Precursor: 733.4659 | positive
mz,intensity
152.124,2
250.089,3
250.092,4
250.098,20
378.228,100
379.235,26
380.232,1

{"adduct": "[2M+Na]+", "formula": "C20H29N5O", "precursor_ion": "C40H58N10NaO2+", "smiles": "Cc1cn(C(C)c2ccccc2)nc1NC(=O)NCC1CCN(C)CC1", "instrument": "Bruker timsTOF Pro 2", "collision_energy": "stepped 20/40/60 eV", "ccs": "272.0"}
